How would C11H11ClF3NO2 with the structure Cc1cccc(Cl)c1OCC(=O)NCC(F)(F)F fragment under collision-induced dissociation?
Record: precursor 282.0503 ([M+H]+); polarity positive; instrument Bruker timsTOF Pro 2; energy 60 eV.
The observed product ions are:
- (125.016 | 100)
- (107.050 | 62)
- (99.000 | 46) [C5H4Cl+]
- (91.055 | 16) [C7H7+]
- (90.047 | 28) [C7H6+]
- (89.039 | 65) [C7H5+]
- (79.024 | 50) [C2H3F2N+]
- (77.039 | 23)
